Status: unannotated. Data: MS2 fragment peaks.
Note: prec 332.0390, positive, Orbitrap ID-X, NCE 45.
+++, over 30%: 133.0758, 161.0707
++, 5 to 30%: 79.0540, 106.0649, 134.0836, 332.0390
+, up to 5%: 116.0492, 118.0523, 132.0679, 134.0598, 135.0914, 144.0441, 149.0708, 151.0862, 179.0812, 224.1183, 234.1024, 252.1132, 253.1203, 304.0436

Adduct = [M+H]+
Formula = C15H14BrN3O
Groups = amide; benzene ring; pyrimidine; aryl bromide
Smiles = O=C(Nc1ccccc1Br)c1ncnc2c1CCCC2
